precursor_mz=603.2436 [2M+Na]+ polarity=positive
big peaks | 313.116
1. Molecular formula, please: C15H18N2O4
2. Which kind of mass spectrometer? Bruker timsTOF Pro 2
3. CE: 20 eV
4. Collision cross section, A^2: 221.2
